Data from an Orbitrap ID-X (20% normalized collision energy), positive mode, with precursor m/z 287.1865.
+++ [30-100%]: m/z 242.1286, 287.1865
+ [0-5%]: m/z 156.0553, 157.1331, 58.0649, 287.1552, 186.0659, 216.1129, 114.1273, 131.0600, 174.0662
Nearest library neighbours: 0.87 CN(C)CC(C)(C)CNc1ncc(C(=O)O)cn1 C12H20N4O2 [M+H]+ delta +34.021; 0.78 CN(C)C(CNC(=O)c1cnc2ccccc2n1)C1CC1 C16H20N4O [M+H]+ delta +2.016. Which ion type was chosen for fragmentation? [M+H]+. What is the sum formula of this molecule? C16H22N4O. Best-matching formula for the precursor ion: C16H23N4O+. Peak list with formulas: 242.1286 C14H16N3O+, 157.1331 C8H17N2O+, 156.0553 C9H6N3+. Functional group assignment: amide; tertiary amine; benzene ring. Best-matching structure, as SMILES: CC(C)C(CN(C)C)NC(=O)c1nncc2ccccc12.
